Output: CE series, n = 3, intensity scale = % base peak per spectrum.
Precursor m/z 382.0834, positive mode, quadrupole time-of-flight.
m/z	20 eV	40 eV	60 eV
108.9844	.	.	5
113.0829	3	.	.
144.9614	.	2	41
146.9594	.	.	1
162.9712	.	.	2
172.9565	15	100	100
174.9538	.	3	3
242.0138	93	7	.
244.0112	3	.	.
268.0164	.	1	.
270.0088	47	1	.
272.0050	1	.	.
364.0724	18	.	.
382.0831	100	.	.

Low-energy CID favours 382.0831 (C16H18Cl2N5O2+), whereas high-energy CID favours 172.9565 (C7H3Cl2O+).
1. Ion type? [M+H]+
2. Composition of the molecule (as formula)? C16H17Cl2N5O2
3. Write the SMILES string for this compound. Cn1cnnc1CNC(=O)C1CCCN1C(=O)c1ccc(Cl)c(Cl)c1
4. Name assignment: 1-(3,4-dichlorobenzoyl)-N-[(4-methyl-4H-1,2,4-triazol-3-yl)methyl]pyrrolidine-2-carboxamide
